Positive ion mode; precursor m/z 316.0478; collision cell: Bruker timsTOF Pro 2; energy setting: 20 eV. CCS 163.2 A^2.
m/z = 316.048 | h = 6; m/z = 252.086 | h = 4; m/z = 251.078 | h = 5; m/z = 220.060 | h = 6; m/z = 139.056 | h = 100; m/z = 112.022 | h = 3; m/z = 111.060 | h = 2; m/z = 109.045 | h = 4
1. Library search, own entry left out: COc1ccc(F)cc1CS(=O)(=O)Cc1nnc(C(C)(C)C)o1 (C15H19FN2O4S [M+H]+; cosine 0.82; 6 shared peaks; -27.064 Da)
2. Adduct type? [M+H]+
3. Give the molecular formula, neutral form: C13H14FNO3S2
4. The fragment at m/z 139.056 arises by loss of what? C5H7NO2S2
5. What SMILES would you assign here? COc1ccc(F)cc1CS(=O)(=O)Cc1csc(C)n1
